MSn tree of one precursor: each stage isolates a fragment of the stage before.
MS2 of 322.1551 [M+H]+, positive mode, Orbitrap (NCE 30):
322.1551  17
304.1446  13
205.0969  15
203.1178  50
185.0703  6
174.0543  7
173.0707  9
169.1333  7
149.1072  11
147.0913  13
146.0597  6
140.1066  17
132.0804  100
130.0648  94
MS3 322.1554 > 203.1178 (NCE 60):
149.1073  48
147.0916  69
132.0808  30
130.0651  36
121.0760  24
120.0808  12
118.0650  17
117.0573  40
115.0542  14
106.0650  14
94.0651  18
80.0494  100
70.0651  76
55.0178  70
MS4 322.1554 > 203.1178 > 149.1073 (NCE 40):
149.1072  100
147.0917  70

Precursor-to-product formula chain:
C19H20N3O2+ -(C7H5NO)-> C12H15N2O+ -(C3H2O)-> C9H13N2+
Top-ranked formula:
C19H19N3O2
Output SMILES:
O=C(C1CC(c2ccccc2)=NO1)N1CCCC1c1cccnc1
